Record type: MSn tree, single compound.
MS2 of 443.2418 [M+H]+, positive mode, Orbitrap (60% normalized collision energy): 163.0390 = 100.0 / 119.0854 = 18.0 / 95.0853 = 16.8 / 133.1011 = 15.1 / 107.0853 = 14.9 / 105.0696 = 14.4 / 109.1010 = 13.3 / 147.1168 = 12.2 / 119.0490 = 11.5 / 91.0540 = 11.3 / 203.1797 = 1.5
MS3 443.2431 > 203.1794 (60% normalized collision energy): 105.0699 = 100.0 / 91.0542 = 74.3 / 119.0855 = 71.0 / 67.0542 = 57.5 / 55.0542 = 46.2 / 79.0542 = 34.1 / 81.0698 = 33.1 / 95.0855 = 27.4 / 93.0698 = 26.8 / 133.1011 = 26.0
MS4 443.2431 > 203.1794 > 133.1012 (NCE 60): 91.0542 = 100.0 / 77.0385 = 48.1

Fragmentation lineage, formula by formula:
C26H35O6+ -(C11H12O6)-> C15H23+ -(C5H10)-> C10H13+
formula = C26H34O6
smiles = c1cc2ccc(OCC3C(C)(O)CCC4C(C)(C)C(OC(C)=O)CCC34C)cc2oc1=O
name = 3-O-Acetylepisamarcandin
main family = Apiaceae
